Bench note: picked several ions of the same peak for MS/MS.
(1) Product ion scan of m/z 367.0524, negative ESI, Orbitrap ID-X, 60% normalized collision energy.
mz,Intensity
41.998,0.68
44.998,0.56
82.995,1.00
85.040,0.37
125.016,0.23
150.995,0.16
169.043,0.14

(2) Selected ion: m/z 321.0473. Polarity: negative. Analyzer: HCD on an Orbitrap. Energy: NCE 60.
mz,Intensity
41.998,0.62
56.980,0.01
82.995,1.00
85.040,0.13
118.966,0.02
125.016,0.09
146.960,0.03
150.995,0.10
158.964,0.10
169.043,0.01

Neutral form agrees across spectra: 322.0542 from 367.0524 as [M+HCOO]-, 322.0546 from 321.0473 as [M-H]-.
1. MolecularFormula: C15H15ClN2O2S
2. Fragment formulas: from the [M+HCOO]- precursor, 82.995 C4H3S-; 41.998 CNO-
3. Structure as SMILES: O=C(Cc1ccc(Cl)cc1)NCCNC(=O)c1cccs1
